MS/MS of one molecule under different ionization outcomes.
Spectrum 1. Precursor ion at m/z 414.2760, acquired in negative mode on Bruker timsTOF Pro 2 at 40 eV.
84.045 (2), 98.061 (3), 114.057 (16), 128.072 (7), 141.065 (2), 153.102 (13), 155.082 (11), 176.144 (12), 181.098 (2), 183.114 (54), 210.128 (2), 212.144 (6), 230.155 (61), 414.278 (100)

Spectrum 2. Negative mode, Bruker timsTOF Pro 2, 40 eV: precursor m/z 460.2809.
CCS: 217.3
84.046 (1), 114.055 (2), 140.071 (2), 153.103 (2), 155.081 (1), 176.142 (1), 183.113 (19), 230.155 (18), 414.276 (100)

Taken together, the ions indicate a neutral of 415.2833 from 414.2760 as [M-H]-; 415.2827 from 460.2809 as [M+HCOO]-.
1. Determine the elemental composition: C24H37N3O3
2. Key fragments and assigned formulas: from the [M+HCOO]- precursor, 414.276 C24H36N3O3-; 230.155 C15H20NO-; 183.113 C9H15N2O2-
3. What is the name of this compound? N-[2,6-bis(propan-2-yl)phenyl]-3-[4-(oxolane-2-carbonyl)piperazin-1-yl]propanamide
4. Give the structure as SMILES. CC(C)c1cccc(C(C)C)c1NC(=O)CCN1CCN(C(=O)C2CCCO2)CC1
